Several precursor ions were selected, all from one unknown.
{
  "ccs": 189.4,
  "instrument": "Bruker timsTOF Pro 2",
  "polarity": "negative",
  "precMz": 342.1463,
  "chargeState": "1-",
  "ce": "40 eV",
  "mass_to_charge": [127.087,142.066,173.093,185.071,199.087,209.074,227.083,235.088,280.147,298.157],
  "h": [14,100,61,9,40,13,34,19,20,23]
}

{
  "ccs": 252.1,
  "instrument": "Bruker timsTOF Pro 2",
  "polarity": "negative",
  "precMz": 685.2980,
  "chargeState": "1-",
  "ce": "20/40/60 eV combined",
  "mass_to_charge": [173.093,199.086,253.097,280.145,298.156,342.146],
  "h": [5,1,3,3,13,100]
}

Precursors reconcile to 343.1536 from 342.1463 as [M-H]-; 343.1526 from 685.2980 as [2M-H]-.
Chemical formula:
C18H21N3O4
Which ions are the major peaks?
from the [M-H]- precursor, 298.157 C17H20N3O2-, 227.083 C13H11N2O2-, 199.087 C12H11N2O-, 173.093 C7H13N2O3-, 142.066 C10H8N-
Any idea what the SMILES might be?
CN(CC(=O)O)C1CN(C(=O)c2ccc(-c3ccccc3)[nH]2)CC1O
What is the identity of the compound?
2-{[(4R)-4-hydroxy-1-(5-phenyl-1H-pyrrole-2-carbonyl)pyrrolidin-3-yl](methyl)amino}acetic acid
